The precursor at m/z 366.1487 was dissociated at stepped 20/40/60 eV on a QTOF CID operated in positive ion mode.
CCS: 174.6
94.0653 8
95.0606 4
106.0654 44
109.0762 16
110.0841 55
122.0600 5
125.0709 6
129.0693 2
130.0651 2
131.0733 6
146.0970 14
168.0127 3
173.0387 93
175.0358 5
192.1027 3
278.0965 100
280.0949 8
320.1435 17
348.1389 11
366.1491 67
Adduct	[M+H]+
Formula	C17H23N3O4S
Fragments	348.1389 C17H22N3O3S+; 320.1435 C16H22N3O2S+; 278.0965 C13H16N3O2S+; 146.0970 C10H12N+; 110.0841 C6H10N2+; 109.0762 C6H9N2+; 106.0654 C7H8N+; 94.0653 C6H8N+
Smiles	CCC(Cc1ccc(NS(=O)(=O)c2c(C)nn(C)c2C)cc1)C(=O)O
